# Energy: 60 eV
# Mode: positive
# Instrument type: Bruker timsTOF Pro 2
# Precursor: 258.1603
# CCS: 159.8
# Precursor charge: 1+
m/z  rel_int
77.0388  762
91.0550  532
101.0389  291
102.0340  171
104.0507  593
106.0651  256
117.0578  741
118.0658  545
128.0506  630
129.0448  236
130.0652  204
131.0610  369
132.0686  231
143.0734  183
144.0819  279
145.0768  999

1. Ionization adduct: [M+H]+
2. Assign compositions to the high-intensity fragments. 145.0768 C9H9N2+, 131.0610 C8H7N2+, 128.0506 C9H6N+, 118.0658 C8H8N+, 117.0578 C8H7N+, 104.0507 C7H6N+, 101.0389 C8H5+, 77.0388 C6H5+
3. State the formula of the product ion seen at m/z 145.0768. C9H9N2+
4. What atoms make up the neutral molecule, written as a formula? C15H19N3O
5. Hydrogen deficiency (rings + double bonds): 8
6. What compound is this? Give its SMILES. CC(C)C(=O)N1CCN(c2ccccc2C#N)CC1
